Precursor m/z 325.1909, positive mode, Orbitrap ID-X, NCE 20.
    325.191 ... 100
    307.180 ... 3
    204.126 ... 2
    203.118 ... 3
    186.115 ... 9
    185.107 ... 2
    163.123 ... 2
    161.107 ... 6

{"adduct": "[M+H]+", "formula": "C20H24N2O2", "fragments": "307.180 C20H23N2O+; 186.115 C12H14N2+; 161.107 C10H13N2+", "neutral_losses": "H2O (water) to 307.180", "smiles": "Cc1cccc(OCC(=O)Nc2ccccc2N2CCCC2)c1C", "name": "2-(2,3-dimethylphenoxy)-N-(2-pyrrolidin-1-ylphenyl)acetamide"}
